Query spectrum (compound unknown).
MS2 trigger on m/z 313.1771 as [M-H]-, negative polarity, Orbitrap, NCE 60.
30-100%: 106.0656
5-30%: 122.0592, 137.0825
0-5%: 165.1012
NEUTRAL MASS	314.1855
PRECURSOR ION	C16H21N6O-
FRAGMENTS	137.0825 C6H9N4-; 106.0656 C7H8N-
FORMULA	C16H22N6O
RDBE	9
GROUPS	urea, benzene ring, pyrimidine
SMILES	Cc1ccccc1NC(=O)Nc1cnc(N(C)C)nc1N(C)C
